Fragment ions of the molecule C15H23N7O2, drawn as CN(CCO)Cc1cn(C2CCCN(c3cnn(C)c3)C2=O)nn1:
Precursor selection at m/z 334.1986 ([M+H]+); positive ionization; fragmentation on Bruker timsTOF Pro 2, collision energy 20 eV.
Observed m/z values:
#m/e | relative abundance
112.076 | 1.00
150.102 | 0.74
334.198 | 0.69
86.061 | 0.34
249.131 | 0.10
84.080 | 0.07
231.125 | 0.07
108.080 | 0.07
